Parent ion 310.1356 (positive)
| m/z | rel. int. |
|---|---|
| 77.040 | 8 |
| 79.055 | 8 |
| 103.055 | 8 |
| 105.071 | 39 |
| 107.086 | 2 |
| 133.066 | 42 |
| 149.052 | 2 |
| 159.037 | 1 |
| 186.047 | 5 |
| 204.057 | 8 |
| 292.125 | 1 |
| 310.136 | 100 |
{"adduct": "[M+H]+", "formula": "C18H16FN3O", "groups": "amide; benzene ring; pyrazole; aryl fluoride", "name": "N-[3-(2-fluorophenyl)-1H-pyrazol-4-yl]-3,5-dimethylbenzamide", "smiles": "Cc1cc(C)cc(C(=O)Nc2c[nH]nc2-c2ccccc2F)c1", "instrument": "Bruker timsTOF Pro 2", "collision_energy": "20/40/60 eV combined", "ccs": "178.7"}
